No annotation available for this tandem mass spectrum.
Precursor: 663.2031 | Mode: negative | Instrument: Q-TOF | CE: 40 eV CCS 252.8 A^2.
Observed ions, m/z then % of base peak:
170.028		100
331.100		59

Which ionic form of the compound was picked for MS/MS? [2M-H]-
Give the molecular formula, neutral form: C14H16N6O2S
Structure, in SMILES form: c1cc(S(N)(=O)=O)ccc1CCNc1ccc2nc(C)nn2n1
